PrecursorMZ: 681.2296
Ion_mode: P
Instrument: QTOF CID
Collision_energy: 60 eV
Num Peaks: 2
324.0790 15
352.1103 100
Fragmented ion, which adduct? [2M+Na]+
Predicted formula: C17H19N3O2S
What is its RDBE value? 10
